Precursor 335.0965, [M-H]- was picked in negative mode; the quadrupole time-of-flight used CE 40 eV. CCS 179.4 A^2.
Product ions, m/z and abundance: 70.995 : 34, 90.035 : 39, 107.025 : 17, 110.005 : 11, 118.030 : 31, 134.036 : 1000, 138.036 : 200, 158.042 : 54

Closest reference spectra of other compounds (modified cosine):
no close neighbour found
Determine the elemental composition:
C15H14F2N4O3
Main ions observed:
158.042 C7H6F2NO-; 138.036 C7H5FNO-; 134.036 C6H4N3O-; 118.030 C7H4NO-; 90.035 C6H4N-
Candidate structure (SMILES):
c1ccnc(NC(=O)c2oc(C3CC3)nc2C(F)F)c1NC(C)=O
Give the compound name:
2-cyclopropyl-4-(difluoromethyl)-N-(3-acetamidopyridin-2-yl)-1,3-oxazole-5-carboxamide
